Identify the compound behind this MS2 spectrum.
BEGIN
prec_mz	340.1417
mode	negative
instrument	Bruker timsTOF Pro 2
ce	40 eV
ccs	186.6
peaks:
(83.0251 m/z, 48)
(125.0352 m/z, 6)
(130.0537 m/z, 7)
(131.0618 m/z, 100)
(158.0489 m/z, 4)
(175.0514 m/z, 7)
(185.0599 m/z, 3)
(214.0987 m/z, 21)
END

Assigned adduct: [M-H]-. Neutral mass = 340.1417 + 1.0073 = 341.1490 Da.
Formula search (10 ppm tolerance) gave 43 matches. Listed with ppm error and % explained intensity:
C17H19N5O3 +0.5 ppm, 100%
C14H20FN5O4 -2.8 ppm, 100%
C12H20ClN9O +3.1 ppm, 100%
C11H20N9O2P +3.6 ppm, 100%
C15H24N3O4P -4.3 ppm, 100%
Candidate C17H19N5O3 preferred (+0.5 ppm, RDBE 11); candidates such as C14H20FN5O4 achieve the same coverage only with more heteroatom kinds.
What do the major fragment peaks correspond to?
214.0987 C12H12N3O-, loss of C5H6N2O2
175.0514 C9H7N2O2-, loss of C8H11N3O
131.0618 C8H7N2-, loss of C9H11N3O3
130.0537 C8H6N2-, loss of C9H12N3O3
125.0352 C5H5N2O2-, loss of C12H13N3O
83.0251 C3H3N2O-, loss of C14H15N3O2
What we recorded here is 5-methyl-7-[(2R,6R)-2-methyl-6-(5-methyl-1,3,4-oxadiazol-2-yl)morpholine-4-carbonyl]-2H-indazole, with formula C17H19N5O3 and SMILES c1c(C)cc(C(=O)N2CC(C)OC(c3nnc(C)o3)C2)c2n[nH]cc12.
